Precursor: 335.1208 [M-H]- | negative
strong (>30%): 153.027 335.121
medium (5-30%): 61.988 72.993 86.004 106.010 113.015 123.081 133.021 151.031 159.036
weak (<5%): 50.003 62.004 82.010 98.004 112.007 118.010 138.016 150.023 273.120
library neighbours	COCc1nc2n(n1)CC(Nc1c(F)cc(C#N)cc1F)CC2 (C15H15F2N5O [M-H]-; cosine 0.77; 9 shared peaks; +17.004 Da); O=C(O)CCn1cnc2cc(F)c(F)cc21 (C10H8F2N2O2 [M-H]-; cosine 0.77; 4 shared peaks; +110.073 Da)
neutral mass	336.1285
formula	C17H18F2N2O3
precursor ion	C17H17F2N2O3-
smiles	N#Cc1cc(F)c(N2CCC(C3CCC(C(=O)O)O3)CC2)c(F)c1
instrument	Orbitrap ID-X, MSn scans merged into one pseudo-MS2
collision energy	stepped or merged NCE 20/40/45/60
